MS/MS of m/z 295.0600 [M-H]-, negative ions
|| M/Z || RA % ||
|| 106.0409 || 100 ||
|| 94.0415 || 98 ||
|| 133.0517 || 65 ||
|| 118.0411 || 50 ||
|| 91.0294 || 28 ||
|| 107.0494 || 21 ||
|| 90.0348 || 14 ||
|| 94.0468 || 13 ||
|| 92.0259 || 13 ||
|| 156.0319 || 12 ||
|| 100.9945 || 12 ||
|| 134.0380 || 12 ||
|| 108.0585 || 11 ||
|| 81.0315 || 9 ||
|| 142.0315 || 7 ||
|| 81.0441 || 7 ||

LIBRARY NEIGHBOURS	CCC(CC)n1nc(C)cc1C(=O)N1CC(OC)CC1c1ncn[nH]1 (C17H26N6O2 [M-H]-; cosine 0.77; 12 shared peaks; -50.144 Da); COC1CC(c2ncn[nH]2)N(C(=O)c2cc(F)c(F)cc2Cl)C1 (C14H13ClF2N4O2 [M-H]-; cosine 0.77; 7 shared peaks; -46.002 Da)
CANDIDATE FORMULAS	C18H13FOS (+0.5 ppm), C12H13ClN4O3 (-1.2 ppm), C7H16ClF3N4OS (-4.3 ppm), C8H6F2N10O (-7.2 ppm); 59 CHNOPSFCl formulas within 10 ppm
FORMULA	C12H13ClN4O3
FRAGMENTS	133.0517 C6H5N4-; 118.0411 C6H4N3-; 106.0409 C5H4N3-; 94.0415 C4H4N3-; 92.0259 C4H2N3-; 91.0294 C5H3N2-; 81.0441 C4H5N2-
GROUPS	amide, methoxy, pyrrolidine, furan, aryl chloride
SMILES	COC1CC(c2ncn[nH]2)N(C(=O)c2ccoc2Cl)C1
INSTRUMENT	Bruker timsTOF Pro 2
COLLISION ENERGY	60 eV
CCS	165.0
